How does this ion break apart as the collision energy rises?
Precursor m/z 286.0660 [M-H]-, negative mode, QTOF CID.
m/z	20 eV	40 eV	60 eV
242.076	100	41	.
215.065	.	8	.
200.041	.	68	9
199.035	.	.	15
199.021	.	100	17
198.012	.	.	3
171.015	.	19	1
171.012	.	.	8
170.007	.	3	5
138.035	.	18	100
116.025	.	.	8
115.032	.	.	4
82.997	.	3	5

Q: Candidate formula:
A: C14H13N3O2S
Q: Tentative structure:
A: CC(C)n1ncc2c(C(=O)O)cc(-c3cccs3)nc21
Q: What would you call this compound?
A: 1-(propan-2-yl)-6-(thiophen-2-yl)-1H-pyrazolo[3,4-b]pyridine-4-carboxylic acid
